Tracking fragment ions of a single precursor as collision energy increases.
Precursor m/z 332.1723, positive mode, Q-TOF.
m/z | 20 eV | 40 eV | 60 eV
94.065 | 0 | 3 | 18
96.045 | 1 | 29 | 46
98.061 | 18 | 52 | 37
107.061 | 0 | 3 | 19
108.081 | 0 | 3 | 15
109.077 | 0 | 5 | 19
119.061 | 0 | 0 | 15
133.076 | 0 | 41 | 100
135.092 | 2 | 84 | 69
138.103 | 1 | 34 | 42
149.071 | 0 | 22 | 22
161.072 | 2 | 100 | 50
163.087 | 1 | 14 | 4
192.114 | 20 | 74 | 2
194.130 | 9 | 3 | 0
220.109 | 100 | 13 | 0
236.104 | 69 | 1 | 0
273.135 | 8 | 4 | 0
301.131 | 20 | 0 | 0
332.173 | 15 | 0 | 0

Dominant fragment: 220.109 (C11H14N3O2+) at low energy, 133.076 (C8H9N2+) at high energy.
Adduct: [M+H]+
Fragments: 301.131 C15H17N4O3+; 236.104 C11H14N3O3+; 220.109 C11H14N3O2+; 192.114 C10H14N3O+; 163.087 C9H11N2O+; 161.072 C9H9N2O+; 149.071 C8H9N2O+; 138.103 C7H12N3+
Formula: C16H21N5O3
Smiles: Cc1cc(CNC(=O)C2CC(=O)N(C)C2c2cnn(C)c2C)on1
